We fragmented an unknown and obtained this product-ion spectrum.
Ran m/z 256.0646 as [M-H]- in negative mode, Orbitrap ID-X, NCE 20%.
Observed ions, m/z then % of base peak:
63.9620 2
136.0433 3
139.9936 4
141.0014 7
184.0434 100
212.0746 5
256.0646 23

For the [M-H]- case the neutral comes to 256.0646 + 1.0073 = 257.0719 Da.
Within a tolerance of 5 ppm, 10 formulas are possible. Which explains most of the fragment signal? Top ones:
C11H15NO4S -1.2 ppm, 100%
C6H16ClN5O2S +2.2 ppm, 4%
C9H9F2N5O2 -2.2 ppm, 86%
m/z 141.0014: C6H5O2S- (C11H15NO4S); unassigned (C9H9F2N5O2).
Preferred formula C11H15NO4S -- -1.2 ppm, RDBE 5, strongest fragment support.
Main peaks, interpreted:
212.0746 C10H14NO2S-, loss of carbon dioxide (CO2)
184.0434 C8H10NO2S-, loss of C3H4O2
141.0014 C6H5O2S-, loss of C5H9NO2
139.9936 C6H4O2S-, loss of C5H10NO2
Fragment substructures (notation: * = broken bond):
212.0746 *c1ccc(S(=O)(=O)N(CC)CC)cc1
141.0014 *c1ccc(S(*)(=O)=O)cc1
139.9936 *c1ccc(S(*)(=O)=O)cc1
Molecule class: Benzenoids > Benzene and substituted derivatives > Benzenesulfonamides
So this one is Etebenecid, C11H15NO4S, with SMILES C(=O)(O)c1ccc(S(=O)(=O)N(CC)CC)cc1.
